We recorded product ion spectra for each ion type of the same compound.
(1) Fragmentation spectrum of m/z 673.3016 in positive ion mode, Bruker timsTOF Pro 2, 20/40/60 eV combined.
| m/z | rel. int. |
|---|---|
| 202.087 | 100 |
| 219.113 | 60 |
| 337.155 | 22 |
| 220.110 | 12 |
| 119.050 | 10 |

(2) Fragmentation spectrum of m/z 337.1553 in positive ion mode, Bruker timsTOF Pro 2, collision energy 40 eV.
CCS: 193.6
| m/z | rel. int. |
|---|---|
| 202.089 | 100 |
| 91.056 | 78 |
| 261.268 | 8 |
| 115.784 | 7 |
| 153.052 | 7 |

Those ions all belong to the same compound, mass 336.1472 from 673.3016 as [2M+H]+, 336.1480 from 337.1553 as [M+H]+.
What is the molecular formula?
C20H20N2O3
Can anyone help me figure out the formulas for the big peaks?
from the [M+H]+ precursor, 91.056 C7H7+
Write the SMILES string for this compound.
O=C(NC1COc2ccccc21)c1cccc(CN2CCCC2=O)c1
Compound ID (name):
N-(2,3-dihydro-1-benzofuran-3-yl)-3-[(2-oxopyrrolidin-1-yl)methyl]benzamide
